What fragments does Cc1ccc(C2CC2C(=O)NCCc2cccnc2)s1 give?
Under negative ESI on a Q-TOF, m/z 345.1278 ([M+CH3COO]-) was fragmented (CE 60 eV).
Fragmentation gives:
strong (>30%): 194.0980 191.1190 [C11H15N2O-] 106.0675 [C7H8N-] 105.0590 [C7H7N-] 104.0514 [C7H6N-]
medium (5-30%): 259.0675 193.0890 190.1099 [C11H14N2O-] 120.0462 107.0507 92.0500 [C6H6N-] 63.9633
